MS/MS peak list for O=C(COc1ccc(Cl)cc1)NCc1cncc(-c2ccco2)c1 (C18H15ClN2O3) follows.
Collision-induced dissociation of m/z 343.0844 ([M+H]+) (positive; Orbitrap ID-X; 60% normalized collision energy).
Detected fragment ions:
abundant | 159.0677,173.0709
less abundant | 186.0549
low abundance | 130.0650,146.0600,158.0600,215.0816
